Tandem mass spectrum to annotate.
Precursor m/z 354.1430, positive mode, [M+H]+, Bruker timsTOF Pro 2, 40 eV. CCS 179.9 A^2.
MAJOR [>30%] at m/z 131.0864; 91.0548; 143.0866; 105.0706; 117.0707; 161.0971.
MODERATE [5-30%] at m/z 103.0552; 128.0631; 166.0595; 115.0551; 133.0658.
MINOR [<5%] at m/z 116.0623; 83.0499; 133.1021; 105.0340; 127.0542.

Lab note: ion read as [M+H]+, so M = 354.1430 - 1.0073 = 353.1357 Da.
formula_candidates=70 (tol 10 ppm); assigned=C17H18F3N3O2; error=+1.7 ppm; rdbe=9
The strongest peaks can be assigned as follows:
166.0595 C5H7F3N3+, loss of C12H12O2
91.0548 C7H7+, loss of C10H12F3N3O2
83.0499 C5H7O+, loss of C12H12F3N3O
Fragment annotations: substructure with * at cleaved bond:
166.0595 *Nc1ccn(CC(F)(F)F)n1
83.0499 *C1(*)CCOCC1
Spectrum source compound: c1cccc(C2(C(=O)Nc3ccn(CC(F)(F)F)n3)CCOCC2)c1, C17H18F3N3O2.
